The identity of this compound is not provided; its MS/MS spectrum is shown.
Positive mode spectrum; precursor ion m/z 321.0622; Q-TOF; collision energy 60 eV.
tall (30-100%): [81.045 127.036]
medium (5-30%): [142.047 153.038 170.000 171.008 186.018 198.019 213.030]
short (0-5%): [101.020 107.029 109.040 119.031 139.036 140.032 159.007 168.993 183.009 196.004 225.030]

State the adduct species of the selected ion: [M+H]+
Formula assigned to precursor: C14H11F2N4OS+
From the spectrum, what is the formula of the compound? C14H10F2N4OS
Tentative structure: O=C(Cn1cccn1)Nc1nc(-c2ccc(F)c(F)c2)cs1
